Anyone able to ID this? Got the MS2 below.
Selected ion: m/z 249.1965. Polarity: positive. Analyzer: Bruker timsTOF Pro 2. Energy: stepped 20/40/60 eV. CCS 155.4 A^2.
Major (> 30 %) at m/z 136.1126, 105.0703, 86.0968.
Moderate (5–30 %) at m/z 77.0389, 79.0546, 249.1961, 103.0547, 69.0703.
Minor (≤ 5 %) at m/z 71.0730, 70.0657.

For [M+H]+ the neutral molecule weighs 249.1965 - 1.0073 = 248.1892.
Got 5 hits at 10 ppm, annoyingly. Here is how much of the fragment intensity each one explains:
C15H24N2O +1.5 ppm, 100%
C12H25FN2O2 -3.2 ppm, 30%
C13H29O2P -5.2 ppm, 3%
C14H29ClO -5.9 ppm, 0%
C8H21FN8 +7.7 ppm, 62%
Consensus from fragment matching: C15H24N2O (+1.5 ppm error, RDBE 5).
Reading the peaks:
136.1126 C9H14N+, loss of C6H11NO
105.0703 C8H9+, loss of C7H16N2O
103.0547 C8H7+, loss of C7H18N2O
86.0968 C5H12N+, loss of C10H13NO
79.0546 C6H7+, loss of C9H18N2O
77.0389 C6H5+, loss of C9H20N2O; phenyl
69.0703 C5H9+, loss of C10H16N2O
Note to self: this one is CN(CCc1ccccc1)C(=O)C(N)C(C)(C)C, C15H24N2O.
This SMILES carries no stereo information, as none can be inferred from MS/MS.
